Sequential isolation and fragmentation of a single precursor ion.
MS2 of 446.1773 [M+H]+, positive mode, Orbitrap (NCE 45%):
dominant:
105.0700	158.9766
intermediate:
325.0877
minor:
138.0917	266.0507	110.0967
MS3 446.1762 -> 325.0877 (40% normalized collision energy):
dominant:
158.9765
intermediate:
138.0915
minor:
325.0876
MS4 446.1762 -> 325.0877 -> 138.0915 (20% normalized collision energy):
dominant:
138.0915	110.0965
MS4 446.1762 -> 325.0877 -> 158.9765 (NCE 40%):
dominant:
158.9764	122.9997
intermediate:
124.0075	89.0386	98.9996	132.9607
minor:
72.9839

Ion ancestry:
C24H30Cl2N3O+ -(C8H11N)-> C16H19Cl2N2O+ -(C8H7Cl2N)-> C8H12NO+
C24H30Cl2N3O+ -(C8H11N)-> C16H19Cl2N2O+ -(C9H14N2O)-> C7H5Cl2+
MolecularFormula: C24H29Cl2N3O. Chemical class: Azaspirodecane derivatives. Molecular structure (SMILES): Cc1ccc(CNC(=O)N2CCCC3(CCN(Cc4ccc(Cl)c(Cl)c4)C3)C2)cc1.
